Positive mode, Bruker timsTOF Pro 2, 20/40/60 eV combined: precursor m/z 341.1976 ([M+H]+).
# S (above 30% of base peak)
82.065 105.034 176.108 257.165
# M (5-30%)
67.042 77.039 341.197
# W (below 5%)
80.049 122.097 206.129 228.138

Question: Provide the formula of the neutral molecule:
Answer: C19H24N4O2
Question: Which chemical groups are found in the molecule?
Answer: amide, tertiary amine, benzene ring, piperidine, pyrrolidine
Question: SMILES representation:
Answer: Cc1nnc(CN2C3CCC2CC(N(C)C(=O)c2ccccc2)C3)o1
Question: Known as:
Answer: N-methyl-N-{8-[(5-methyl-1,3,4-oxadiazol-2-yl)methyl]-8-azabicyclo[3.2.1]octan-3-yl}benzamide
